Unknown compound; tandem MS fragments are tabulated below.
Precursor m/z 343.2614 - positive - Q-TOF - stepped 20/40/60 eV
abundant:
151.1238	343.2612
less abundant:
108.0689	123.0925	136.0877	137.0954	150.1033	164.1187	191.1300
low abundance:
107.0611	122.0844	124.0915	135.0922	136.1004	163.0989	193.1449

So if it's [M+H]+, the molecule itself is 343.2614 - 1.0073 = 342.2541 Da.
The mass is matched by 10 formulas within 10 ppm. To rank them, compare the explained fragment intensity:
C19H30N6 +2.7 ppm, 99%
C16H34N6S -7.1 ppm, 96%
C16H31FN6O -0.6 ppm, 95%
Candidate C19H30N6 preferred (+2.7 ppm, RDBE 8); candidates such as C16H34N6S achieve the same coverage only with more heteroatom kinds.
Fragment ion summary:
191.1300 C10H15N4+, loss of C9H16N2
164.1187 C9H14N3+, loss of C10H17N3
151.1238 C9H15N2+, loss of C10H16N4
150.1033 C8H12N3+, loss of C11H19N3
137.0954 C7H11N3+, loss of C12H20N3
136.0877 C7H10N3+, loss of C12H21N3
123.0925 C7H11N2+, loss of C12H20N4
108.0689 C6H8N2+, loss of C13H23N4
Observed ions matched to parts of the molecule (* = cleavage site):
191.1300 *N1CCN(c2cc(C)nc(C)n2)CC1
151.1238 *Cc1c(CC)nn(C)c1CC
108.0689 *c1cc(C)nc(C)n1
Conclusion: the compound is CCc1nn(C)c(CC)c1CN1CCN(c2cc(C)nc(C)n2)CC1, formula C19H30N6.
